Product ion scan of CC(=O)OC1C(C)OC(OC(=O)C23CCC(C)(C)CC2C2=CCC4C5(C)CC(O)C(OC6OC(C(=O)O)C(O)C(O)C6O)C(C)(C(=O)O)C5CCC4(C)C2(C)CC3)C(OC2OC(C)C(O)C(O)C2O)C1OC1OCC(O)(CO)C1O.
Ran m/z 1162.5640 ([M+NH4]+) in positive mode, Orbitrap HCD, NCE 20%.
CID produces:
Product m/z	Height
83.0488	0.19
85.0279	0.15
97.0283	0.11
111.0437	0.50
115.0390	0.14
129.0543	0.32
147.0649	0.15
171.0653	0.37
189.0757	1.00
239.0916	0.25
243.0871	0.10
257.1021	0.20
303.1082	0.17
317.1232	0.50
335.1335	0.29
457.3314	0.31
